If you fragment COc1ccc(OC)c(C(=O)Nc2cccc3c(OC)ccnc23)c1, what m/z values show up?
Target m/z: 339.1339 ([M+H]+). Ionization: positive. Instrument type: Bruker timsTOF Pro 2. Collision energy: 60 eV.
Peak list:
77.0386 94 C6H5+
79.0180 26
79.0544 10 C6H7+
92.0259 45 C6H4O+
94.0417 18 C6H6O+
105.0339 3 C7H5O+
107.0131 52
107.0495 31 C7H7O+
109.0648 9 C7H9O+
122.0368 100 C7H6O2+
135.0085 7
135.0559 2
150.0318 46
165.0555 36 C9H9O3+
220.0645 3
263.0829 3 C16H11N2O2+
291.0766 16 C17H11N2O3+
Collision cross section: 178.1
